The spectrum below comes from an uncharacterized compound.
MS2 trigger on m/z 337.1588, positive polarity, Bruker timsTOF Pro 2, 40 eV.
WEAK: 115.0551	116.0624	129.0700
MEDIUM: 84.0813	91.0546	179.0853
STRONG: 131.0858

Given [M+H]+, one obtains M = 337.1588 - 1.0073 = 336.1515 Da.
Accurate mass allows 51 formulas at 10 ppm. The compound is C17H24N2O3S (+2.3 ppm, 7 rings plus double bonds).
Interpreting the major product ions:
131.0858 C10H11+, loss of C7H14N2O3S
129.0700 C10H9+, loss of C7H16N2O3S
91.0546 C7H7+, loss of C10H18N2O3S; benzyl/tropylium
84.0813 C5H10N+, loss of C12H15NO3S; tetrahydropyridinium (piperidine type)
Everything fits CS(=O)(=O)NC1CCN(C(=O)C2CCc3ccccc3C2)CC1, a C17H24N2O3S molecule.
